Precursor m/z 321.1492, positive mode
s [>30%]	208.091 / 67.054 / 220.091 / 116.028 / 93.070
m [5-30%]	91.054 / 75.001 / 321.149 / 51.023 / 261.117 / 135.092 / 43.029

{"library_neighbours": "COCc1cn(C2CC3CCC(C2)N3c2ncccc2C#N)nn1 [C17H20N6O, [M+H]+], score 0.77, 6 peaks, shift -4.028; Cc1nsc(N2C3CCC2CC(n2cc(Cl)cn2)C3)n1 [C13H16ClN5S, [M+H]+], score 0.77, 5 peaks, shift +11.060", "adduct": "[M+H]+", "neutral_mass": "320.1419", "candidate_formulas": "C14H20N6OS (0.0 ppm), C16H23F3OS (-0.8 ppm), C10H23ClF2N4O3 (-2.3 ppm), C13H21F5O3 (+2.6 ppm); 21 CHNOPSFCl formulas within 5 ppm", "formula": "C14H20N6OS", "smiles": "COCc1cn(C2CC3CCC(C2)N3c2nc(C)ns2)nn1", "instrument": "Orbitrap ID-X, MSn scans merged into one pseudo-MS2", "collision_energy": "merged NCE 20/30/40/60"}
